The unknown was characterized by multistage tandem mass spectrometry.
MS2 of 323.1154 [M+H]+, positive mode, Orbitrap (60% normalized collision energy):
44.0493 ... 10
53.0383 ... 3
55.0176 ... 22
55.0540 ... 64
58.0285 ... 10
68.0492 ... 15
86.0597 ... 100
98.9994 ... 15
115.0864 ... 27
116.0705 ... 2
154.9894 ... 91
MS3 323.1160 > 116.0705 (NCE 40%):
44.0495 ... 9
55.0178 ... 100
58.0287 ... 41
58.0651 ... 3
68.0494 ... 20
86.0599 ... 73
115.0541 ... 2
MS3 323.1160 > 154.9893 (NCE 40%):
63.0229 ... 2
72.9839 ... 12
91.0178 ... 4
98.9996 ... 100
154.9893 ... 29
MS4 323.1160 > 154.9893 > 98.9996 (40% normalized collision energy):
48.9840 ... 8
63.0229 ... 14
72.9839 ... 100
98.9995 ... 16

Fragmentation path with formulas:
C16H20ClN2O3+ -(C9H16N2O)-> C7H4ClO2+ -(C2O2)-> C5H4Cl+
Formula: C16H19ClN2O3
Smiles: CNC(=O)C1CN(C(=O)c2c(Cl)cccc2OCC2CC2)C1
